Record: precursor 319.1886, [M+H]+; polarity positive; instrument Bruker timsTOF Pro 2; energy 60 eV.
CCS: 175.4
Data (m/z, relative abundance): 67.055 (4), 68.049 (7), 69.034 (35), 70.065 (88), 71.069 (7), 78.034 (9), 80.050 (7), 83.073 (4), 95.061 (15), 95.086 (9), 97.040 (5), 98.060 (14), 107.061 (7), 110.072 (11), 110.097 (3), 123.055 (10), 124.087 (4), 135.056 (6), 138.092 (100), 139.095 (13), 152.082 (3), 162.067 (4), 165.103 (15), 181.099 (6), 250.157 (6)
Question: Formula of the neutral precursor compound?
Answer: C15H22N6O2
Question: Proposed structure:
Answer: C(=O)(CCCn1cncn1)N1CCCC1c1noc(C(C)C)n1
